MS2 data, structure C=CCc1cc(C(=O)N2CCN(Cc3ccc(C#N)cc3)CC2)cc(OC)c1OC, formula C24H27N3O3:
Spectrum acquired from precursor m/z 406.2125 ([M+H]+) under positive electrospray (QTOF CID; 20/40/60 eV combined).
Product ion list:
- 205.0867  100% "C12H13O3+"
- 146.0732  7%
- 131.0495  7% "C9H7O+"
- 91.0542  6% "C7H7+"
- 115.0545  5% "C9H7+"
- 133.0652  4% "C9H9O+"
- 119.0495  4% "C8H7O+"
- 103.0544  4% "C8H7+"
- 117.0702  4% "C9H9+"
- 162.0681  3%
- 145.0653  3% "C10H9O+"
- 147.0446  2% "C9H7O2+"
- 406.2135  2% "C24H28N3O3+"
